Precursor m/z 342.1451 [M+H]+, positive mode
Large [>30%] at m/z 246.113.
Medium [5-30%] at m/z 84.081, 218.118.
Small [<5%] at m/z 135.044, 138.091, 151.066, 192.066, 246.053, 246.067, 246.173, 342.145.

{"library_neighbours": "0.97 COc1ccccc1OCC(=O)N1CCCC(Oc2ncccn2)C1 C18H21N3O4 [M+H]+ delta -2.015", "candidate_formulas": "C18H19N3O4 (+0.8 ppm), C16H21F2N3OS (+1.4 ppm), C15H23ClF3NO2 (+2.6 ppm); 26 CHNOPSFCl formulas within 5 ppm", "formula": "C18H19N3O4", "fragments": "246.113 C14H16NO3+; 218.118 C13H16NO2+; 135.044 C8H7O2+; 84.081 C5H10N+", "rdbe": "11", "groups": "amide, benzene ring, piperidine", "smiles": "O=C(C1COc2ccccc2O1)N1CCCC(Oc2cnccn2)C1", "instrument": "Orbitrap ID-X", "collision_energy": "NCE 20"}
